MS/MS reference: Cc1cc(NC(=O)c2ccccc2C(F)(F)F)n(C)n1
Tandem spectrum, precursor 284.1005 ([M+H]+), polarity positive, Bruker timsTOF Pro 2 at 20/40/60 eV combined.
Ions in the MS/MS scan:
284.1010 = 100% = C13H13F3N3O+, 145.0266 = 85% = C7H4F3+, 173.0218 = 62% = C8H4F3O+, 264.0951 = 61% = C13H12F2N3O+, 244.0891 = 11% = C13H11FN3O+, 95.0294 = 6%, 125.0202 = 4% = C7H3F2+, 113.0713 = 3%, 183.0557 = 2% = C11H7N2O+
CCS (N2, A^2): 157.8
